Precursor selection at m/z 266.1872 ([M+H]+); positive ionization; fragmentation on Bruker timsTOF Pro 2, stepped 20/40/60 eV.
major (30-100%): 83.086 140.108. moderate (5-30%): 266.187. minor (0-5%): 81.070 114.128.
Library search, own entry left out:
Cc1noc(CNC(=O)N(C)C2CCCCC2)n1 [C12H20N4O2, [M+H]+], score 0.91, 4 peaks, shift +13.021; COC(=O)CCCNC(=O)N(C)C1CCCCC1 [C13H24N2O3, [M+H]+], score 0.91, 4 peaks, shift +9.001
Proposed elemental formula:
C14H23N3O2
Can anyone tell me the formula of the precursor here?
C14H24N3O2+
What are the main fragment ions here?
140.108 C8H14NO+, 83.086 C6H11+
Substructure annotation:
urea
Structure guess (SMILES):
o1nc(C)c(NC(=O)N(C)CC2CCCC2)c1CC
Give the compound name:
1-(cyclopentylmethyl)-3-(5-ethyl-3-methyl-1,2-oxazol-4-yl)-1-methylurea
